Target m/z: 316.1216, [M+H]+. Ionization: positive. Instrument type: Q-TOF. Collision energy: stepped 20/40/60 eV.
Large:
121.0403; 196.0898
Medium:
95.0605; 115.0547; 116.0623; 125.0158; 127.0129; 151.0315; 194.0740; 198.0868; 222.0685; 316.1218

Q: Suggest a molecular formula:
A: C17H18ClN3O
Q: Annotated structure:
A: O=C(Nc1ccncc1)N1CCCCC1c1cccc(Cl)c1
Q: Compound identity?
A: 2-(3-chlorophenyl)-N-(pyridin-4-yl)piperidine-1-carboxamide
